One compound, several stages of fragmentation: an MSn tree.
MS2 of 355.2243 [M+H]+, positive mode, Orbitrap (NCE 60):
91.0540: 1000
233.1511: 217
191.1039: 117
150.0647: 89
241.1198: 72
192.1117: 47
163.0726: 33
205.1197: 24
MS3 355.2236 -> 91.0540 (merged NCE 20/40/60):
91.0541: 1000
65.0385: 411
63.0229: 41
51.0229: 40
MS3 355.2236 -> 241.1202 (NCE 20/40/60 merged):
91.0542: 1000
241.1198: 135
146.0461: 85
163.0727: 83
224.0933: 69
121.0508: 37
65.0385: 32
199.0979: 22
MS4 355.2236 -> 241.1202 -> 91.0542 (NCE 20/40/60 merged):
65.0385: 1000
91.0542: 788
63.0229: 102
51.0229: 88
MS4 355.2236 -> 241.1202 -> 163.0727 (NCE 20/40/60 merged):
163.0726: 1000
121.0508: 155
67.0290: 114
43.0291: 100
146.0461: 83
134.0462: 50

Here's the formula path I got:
C19H27N6O+ -(C12H20N6O)-> C7H7+
C19H27N6O+ -(C7H14O)-> C12H13N6+ -(C5H6N6)-> C7H7+
Q: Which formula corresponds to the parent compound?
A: C19H26N6O
Q: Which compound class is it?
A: Organoheterocyclic compounds > Imidazopyrimidines > Purines and purine derivatives
Q: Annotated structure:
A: CCC(CO)Nc1nc(NCc2ccccc2)c2ncn(C(C)C)c2n1
Q: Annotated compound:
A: roscovitine
Q: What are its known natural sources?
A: Ophioparma ventosa
